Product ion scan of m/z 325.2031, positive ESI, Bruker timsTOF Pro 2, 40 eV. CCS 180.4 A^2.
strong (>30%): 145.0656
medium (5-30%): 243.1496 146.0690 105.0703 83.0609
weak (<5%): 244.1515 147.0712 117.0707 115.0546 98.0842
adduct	[M+H]+
neutral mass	324.1950
precursor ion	C19H25N4O+
fragments	243.1496 C15H19N2O+; 145.0656 C10H9O+; 117.0707 C9H9+; 105.0703 C8H9+; 83.0609 C4H7N2+
formula	C19H24N4O
rdbe	10
groups	amide, tertiary amine, benzene ring, piperazine, imidazole
smiles	c12ccc(C(=O)N3CCN(C)C(c4nccn4C)C3)cc1CCC2
